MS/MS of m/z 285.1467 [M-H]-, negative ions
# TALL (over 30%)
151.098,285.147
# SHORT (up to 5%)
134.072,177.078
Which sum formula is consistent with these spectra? C14H18N6O. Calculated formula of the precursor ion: C14H17N6O-. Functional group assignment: amide; piperidine; pyrazole. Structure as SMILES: O=C(c1c[nH]nc1C1CC1)N1CCCCC1c1nnc[nH]1. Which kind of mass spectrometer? Bruker timsTOF Pro 2. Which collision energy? 20 eV. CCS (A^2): 176.9.
